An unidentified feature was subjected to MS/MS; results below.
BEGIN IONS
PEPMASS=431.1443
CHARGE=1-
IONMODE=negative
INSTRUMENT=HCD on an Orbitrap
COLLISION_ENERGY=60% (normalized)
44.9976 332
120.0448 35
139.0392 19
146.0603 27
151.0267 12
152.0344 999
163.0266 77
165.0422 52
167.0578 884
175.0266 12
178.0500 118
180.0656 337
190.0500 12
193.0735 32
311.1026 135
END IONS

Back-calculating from [M+HCOO]-, 431.1443 - 44.9982 yields a neutral mass of 386.1461 Da.
formula_candidates=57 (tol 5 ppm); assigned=C20H22N2O6; error=-4.4 ppm; rdbe=11
Diagnostic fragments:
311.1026 C17H15N2O4-, loss of C4H8O4
180.0656 C9H10NO3-, loss of C12H13NO5
178.0500 C9H8NO3-, loss of C12H15NO5
167.0578 C8H9NO3-, loss of C13H14NO5
165.0422 C8H7NO3-, loss of C13H16NO5
163.0266 C8H5NO3-, loss of C13H18NO5
120.0448 C7H6NO-, loss of C14H17NO7
44.9976 CHO2-, loss of C20H22N2O6
Substructure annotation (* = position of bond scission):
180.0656 *N(*)c1cc(OC)c(OC)c(OC)c1
120.0448 *NC(=O)c1ccccc1
The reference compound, COc1cc(N2CC(CNC(=O)c3ccccc3)OC2=O)cc(OC)c1OC, has the formula C20H22N2O6.
